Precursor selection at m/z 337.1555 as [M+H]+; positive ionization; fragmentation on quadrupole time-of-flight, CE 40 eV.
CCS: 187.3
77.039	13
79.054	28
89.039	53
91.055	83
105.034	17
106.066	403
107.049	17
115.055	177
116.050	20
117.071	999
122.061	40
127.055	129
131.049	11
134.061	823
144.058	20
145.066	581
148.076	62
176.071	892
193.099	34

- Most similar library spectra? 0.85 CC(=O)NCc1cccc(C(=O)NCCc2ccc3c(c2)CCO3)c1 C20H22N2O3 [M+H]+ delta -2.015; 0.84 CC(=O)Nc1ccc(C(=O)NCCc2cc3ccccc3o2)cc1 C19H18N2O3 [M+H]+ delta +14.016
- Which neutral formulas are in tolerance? C13H26ClN4O2P (+0.1 ppm), C20H20N2O3 (+2.5 ppm), C12H21F5N2O3 (+2.9 ppm), C16H24F3O2P (+4.8 ppm), C15H29ClN2S2 (+6.4 ppm); 53 CHNOPSFCl formulas within 10 ppm
- What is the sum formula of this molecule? C20H20N2O3
- Candidate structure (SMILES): CC(=O)NCc1ccc(C(=O)NCCc2cc3ccccc3o2)cc1
